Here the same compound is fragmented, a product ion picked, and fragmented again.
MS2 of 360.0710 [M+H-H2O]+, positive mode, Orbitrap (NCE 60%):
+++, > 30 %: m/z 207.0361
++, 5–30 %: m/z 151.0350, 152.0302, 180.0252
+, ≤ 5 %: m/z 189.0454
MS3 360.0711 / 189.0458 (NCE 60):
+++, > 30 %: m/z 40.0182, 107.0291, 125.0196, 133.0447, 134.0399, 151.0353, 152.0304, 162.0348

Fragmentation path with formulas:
C18H13ClF2N3O+, minus C8H7ClFN gives C10H6FN2O+
formula: C18H14ClF2N3O2
smiles: O=C(NCC(O)c1cccc(Cl)c1)c1cn[nH]c1-c1c(F)cccc1F
